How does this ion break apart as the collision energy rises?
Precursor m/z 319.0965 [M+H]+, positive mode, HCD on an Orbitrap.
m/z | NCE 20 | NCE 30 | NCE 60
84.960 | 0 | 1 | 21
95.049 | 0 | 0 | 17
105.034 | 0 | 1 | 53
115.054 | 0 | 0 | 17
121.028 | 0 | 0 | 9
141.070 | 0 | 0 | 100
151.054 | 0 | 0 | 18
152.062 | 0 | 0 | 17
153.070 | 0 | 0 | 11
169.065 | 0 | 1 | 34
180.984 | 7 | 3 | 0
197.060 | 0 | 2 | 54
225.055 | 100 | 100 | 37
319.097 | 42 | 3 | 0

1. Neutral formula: C20H14O4
2. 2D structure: O=C1OC(c2ccc(O)cc2)(c2ccc(O)cc2)c2ccccc21
3. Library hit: phenolphthalein
